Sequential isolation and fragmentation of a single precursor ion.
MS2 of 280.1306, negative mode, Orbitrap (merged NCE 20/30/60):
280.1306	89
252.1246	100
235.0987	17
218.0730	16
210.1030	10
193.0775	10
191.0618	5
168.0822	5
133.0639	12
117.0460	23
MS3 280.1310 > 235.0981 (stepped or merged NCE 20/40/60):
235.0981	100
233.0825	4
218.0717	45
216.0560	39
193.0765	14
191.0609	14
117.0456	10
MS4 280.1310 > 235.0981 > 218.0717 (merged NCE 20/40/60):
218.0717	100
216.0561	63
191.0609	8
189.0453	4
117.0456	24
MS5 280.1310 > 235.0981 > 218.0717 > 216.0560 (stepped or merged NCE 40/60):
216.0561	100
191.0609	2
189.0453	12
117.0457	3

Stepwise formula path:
C14H14N7- -(H3N3)-> C14H11N4- -(H3N)-> C14H8N3- -(H2)-> C14H6N3-
adduct: [M-H]-
formula: C14H15N7
class: Benzenoids > Benzene and substituted derivatives > Phenylhydrazines
smiles: N=C(N)c1ccc(N=NNc2ccc(C(=N)N)cc2)cc1
name: Diminazene
